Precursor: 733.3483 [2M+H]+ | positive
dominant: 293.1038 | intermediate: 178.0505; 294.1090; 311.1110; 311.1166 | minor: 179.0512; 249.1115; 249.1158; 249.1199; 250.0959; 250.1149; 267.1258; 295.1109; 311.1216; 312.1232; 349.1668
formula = C20H22N4O3
fragments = 293.1038 C16H13N4O2+, 178.0505 C9H8NO3+
rdbe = 12
groups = amide, carbamate, benzene ring, pyrazole
smiles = CC(C)(C)OC(=O)NCc1ccc(C(=O)Nc2cccc3cn[nH]c23)cc1
instrument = Bruker timsTOF Pro 2
collision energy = 60 eV
ccs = 269.6
